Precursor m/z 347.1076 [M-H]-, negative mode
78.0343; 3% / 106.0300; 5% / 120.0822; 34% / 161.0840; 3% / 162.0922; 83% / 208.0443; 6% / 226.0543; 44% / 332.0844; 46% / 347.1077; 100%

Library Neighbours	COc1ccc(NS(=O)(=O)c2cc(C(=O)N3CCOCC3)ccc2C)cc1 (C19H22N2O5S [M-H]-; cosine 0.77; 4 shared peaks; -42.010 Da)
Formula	C17H20N2O4S
Fragments	332.0844 C16H16N2O4S-, 226.0543 C10H12NO3S-, 208.0443 C10H10NO2S-, 162.0922 C10H12NO-, 120.0822 C8H10N-
Neutral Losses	CH3 (a methyl radical) to 332.0844
Smiles	COc1ccc(NS(=O)(=O)c2c(C)cc(NC(C)=O)cc2C)cc1
Instrument	Bruker timsTOF Pro 2
Collision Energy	stepped 20/40/60 eV
Ccs	182.7
